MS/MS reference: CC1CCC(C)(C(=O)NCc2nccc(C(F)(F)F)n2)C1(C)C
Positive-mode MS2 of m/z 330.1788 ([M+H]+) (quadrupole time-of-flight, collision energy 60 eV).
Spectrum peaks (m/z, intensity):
178.0590:21 149.0322:58 125.1337:123 83.0862:999 69.0706:479
CCS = 173.8
